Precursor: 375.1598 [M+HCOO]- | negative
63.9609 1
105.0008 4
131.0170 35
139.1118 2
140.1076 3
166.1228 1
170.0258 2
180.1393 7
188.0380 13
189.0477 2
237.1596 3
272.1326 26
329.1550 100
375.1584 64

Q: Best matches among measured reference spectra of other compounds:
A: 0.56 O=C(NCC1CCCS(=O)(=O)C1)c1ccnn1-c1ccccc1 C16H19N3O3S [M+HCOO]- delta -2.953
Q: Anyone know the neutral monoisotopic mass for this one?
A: 330.1613
Q: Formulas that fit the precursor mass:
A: C15H26N2O4S (+0.8 ppm), C17H28Cl2N2 (-4.1 ppm), C15H29ClF2OS (+6.1 ppm), C12H28Cl2N4O2 (+8.1 ppm), C11H28ClN4O3P (+8.6 ppm); 45 CHNOPSFCl formulas within 10 ppm
Q: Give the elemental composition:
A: C15H26N2O4S
Q: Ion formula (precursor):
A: C16H27N2O6S-
Q: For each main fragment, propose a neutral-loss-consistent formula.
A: 329.1550 C15H25N2O4S-; 272.1326 C13H22NO3S-; 131.0170 C5H7O2S-
Q: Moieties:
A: amide; sulfone
Q: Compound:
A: N-methyl-2-{4-[2-(1-methylcyclopentyl)acetyl]-1,1-dioxo-1lambda6-thiomorpholin-3-yl}acetamide
Q: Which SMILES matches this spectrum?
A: CNC(=O)CC1CS(=O)(=O)CCN1C(=O)CC1(C)CCCC1
Q: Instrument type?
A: Bruker timsTOF Pro 2
Q: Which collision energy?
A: stepped 20/40/60 eV
Q: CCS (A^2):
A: 182.0
